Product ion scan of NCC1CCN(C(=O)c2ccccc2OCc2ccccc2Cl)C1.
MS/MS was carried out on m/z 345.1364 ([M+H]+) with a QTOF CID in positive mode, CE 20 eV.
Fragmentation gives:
{101.1080, 0.149} <C5H13N2+>; {125.0160, 0.736} <C7H6Cl+>; {127.0875, 0.180} <C6H11N2O+>; {190.0880, 0.023} <C11H12NO2+>; {219.1134, 0.023} <C12H15N2O2+>; {225.1163, 0.282}; {245.0369, 0.267} <C14H10ClO2+>; {345.1365, 1.000} <C19H22ClN2O2+>
Collision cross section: 173.0
